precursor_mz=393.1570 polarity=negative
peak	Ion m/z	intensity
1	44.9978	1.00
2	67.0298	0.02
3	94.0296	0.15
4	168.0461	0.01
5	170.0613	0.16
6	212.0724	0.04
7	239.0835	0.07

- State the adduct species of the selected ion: [M+HCOO]-
- Which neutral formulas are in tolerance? C20H20N4O2 (+0.5 ppm), C14H25ClF4N2O (-1.0 ppm), C11H26ClFN4O5 (+3.5 ppm), C9H23ClF2N8O2 (-3.6 ppm), C13H17FN10O (+4.9 ppm); 32 CHNOPSFCl formulas within 5 ppm
- Give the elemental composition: C20H20N4O2
- Peak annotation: 239.0835 C14H11N2O2-, 170.0613 C11H8NO-, 94.0296 C5H4NO-
- Structure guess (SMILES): O=C(NC1CC(Cn2cccn2)C1)c1ccc(Oc2cccnc2)cc1
- Which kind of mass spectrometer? Orbitrap ID-X
- Collision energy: NCE 60%
